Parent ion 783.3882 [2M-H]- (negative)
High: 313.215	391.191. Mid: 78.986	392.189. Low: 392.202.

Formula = C17H32N2O6S
Fragments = 391.191 C17H31N2O6S-, 313.215 C16H29N2O4-, 78.986 CH3O2S-
Smiles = CC1CCCCC1OCCN1CCOC(CN(CC(=O)O)S(C)(=O)=O)C1
Instrument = Bruker timsTOF Pro 2
Collision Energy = 60 eV
Ccs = 274.1
